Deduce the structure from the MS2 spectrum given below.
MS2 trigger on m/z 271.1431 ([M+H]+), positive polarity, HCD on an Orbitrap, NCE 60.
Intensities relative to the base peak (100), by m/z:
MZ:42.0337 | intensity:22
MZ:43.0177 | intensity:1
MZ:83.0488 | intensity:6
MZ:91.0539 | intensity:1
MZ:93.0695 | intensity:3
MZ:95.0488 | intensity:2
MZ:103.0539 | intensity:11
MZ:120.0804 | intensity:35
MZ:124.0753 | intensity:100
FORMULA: C16H18N2O2
SMILES: c1(C2NC(Cc3ccccc3)C(=O)N2C)ccc(C)o1
